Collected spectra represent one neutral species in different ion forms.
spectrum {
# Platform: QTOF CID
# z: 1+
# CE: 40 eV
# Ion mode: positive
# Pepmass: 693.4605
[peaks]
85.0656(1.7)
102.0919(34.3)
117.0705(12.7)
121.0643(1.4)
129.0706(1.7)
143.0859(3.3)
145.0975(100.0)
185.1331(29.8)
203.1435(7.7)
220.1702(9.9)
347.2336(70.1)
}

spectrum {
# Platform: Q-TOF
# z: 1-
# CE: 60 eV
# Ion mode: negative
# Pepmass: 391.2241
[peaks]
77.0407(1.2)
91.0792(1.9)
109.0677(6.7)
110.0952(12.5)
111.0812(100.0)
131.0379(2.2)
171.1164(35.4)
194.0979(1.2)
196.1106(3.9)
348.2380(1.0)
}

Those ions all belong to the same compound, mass 346.2266 from 693.4605 as [2M+H]+, 346.2259 from 391.2241 as [M+HCOO]-.
Which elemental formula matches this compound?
C20H30N2O3
Identify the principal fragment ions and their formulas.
from the [M+HCOO]- precursor, 171.1164 C13H15-, 111.0812 C7H11O-
Deduced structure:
O=C(NC1CCOCC1)NC(c1ccccc1)C1(CO)CCCCC1
